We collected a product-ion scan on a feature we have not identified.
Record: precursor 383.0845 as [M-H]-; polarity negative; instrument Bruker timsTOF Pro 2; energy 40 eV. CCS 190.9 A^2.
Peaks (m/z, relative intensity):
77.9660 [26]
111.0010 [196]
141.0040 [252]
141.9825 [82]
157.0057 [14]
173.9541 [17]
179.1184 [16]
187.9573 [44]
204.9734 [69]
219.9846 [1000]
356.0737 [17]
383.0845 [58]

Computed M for [M-H]-: 383.0845 + 1.0073 = 384.0918
Mass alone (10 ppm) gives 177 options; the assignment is C17H21ClN2O4S, error +1.9 ppm, RDBE 8.
Here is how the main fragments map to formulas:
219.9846 C7H7ClNO3S-, loss of C10H13NO
204.9734 C7H6ClO3S-, loss of C10H14N2O
187.9573 C6H3ClNO2S-, loss of C11H17NO2
111.0010 C6H4Cl-, loss of C11H16N2O4S
Identified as 5-chloro-N-(3-cyclohexyl-4-methyl-1,2-oxazol-5-yl)-2-methoxybenzene-1-sulfonamide (C17H21ClN2O4S); SMILES: COc1ccc(Cl)cc1S(=O)(=O)Nc1onc(C2CCCCC2)c1C
